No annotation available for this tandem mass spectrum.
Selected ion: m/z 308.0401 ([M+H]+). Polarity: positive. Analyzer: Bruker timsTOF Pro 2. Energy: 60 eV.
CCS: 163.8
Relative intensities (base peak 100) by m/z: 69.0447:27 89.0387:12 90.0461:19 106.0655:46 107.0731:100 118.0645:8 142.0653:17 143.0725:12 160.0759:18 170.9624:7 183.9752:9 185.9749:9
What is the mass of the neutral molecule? 307.0320. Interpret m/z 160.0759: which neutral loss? C3H5BrN2. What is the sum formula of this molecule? C13H14BrN3O. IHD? 8. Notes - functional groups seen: amide, benzene ring, pyrazole, aryl bromide. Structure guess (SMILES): Cc1cc(Br)ccc1NC(=O)CCn1cccn1. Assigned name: N-(4-bromo-2-methylphenyl)-3-(1H-pyrazol-1-yl)propanamide.
